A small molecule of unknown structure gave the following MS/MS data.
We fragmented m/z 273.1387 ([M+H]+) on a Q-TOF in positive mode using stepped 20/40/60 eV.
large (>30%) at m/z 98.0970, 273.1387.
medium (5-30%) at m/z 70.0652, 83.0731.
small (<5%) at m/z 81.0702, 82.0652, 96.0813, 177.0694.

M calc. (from [M+H]+): 273.1387 - 1.0073 = 272.1314 Da
Entry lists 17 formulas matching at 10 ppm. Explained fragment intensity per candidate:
C19H16N2 +0.3 ppm, 100%
C11H17F5N2 +0.9 ppm, 100%
C9H14F2N8 +1.7 ppm, 100%
C11H20N4O2S +2.7 ppm, 100%
C13H21ClN2O2 +8.3 ppm, 100%
Coverage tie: C11H20N4O2S and C19H16N2. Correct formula C11H20N4O2S, mass error +2.7 ppm, RDBE 4.
Identify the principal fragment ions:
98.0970 C6H12N+, loss of C5H9N3O2S
96.0813 C6H10N+, loss of C5H11N3O2S
83.0731 C5H9N+, loss of C6H12N3O2S
82.0652 C5H8N+, loss of C6H13N3O2S
70.0652 C4H8N+, loss of C7H13N3O2S
Pieces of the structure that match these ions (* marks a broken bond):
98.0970 *C1CCCNC1C
96.0813 *C1CCCNC1C
83.0731 *C1CCCNC1*
82.0652 *C1CCCNC1*
Taken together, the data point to Cc1cnn(C)c1S(=O)(=O)NC1CCCNC1C (C11H20N4O2S).
